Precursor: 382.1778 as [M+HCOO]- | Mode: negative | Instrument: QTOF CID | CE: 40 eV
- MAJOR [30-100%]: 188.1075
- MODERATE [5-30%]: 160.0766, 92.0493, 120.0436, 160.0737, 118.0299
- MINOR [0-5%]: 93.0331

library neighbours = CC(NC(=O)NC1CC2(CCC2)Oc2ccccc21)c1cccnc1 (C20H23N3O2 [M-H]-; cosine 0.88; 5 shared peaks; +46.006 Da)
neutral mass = 337.1790
candidate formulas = C20H23N3O2 (+1.7 ppm), C19H28ClNO2 (-3.7 ppm), C13H20FN9O (+6.3 ppm), C18H22F3N3 (+8.9 ppm), C17H24F5N (-9.8 ppm); 29 CHNOPSFCl formulas within 10 ppm
formula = C20H23N3O2
groups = urea, benzene ring, pyridine
smiles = O=C(NCCc1ccncc1)NC1CC2(CCC2)Oc2ccccc21
